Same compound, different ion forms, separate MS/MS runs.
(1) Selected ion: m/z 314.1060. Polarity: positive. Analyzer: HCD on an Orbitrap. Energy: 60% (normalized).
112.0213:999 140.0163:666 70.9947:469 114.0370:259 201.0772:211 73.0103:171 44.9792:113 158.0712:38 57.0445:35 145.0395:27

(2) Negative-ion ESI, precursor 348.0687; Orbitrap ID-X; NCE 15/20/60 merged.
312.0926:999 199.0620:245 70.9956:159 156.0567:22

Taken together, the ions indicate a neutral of 313.0987 from 314.1060 as [M+H]+, 313.0993 from 348.0687 as [M+Cl]-.
Q: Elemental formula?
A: C15H15N5OS
Q: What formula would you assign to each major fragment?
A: from the [M+H]+ precursor, 201.0772 C10H9N4O+, 158.0712 C9H8N3+, 140.0163 C6H6NOS+, 114.0370 C5H8NS+, 112.0213 C5H6NS+
Q: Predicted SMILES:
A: Cc1nc(-c2cccc(NC(=O)c3sc(C)nc3C)c2)n[nH]1
